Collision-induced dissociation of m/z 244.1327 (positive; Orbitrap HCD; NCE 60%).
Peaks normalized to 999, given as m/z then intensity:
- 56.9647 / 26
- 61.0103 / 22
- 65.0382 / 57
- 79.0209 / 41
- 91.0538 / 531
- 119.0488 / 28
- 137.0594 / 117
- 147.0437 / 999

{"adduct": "[M+H-H2O]+", "formula": "C15H19NO3", "smiles": "c1c(C(=O)N2CCCC(C)(O)C2)ccc2c1CCO2"}
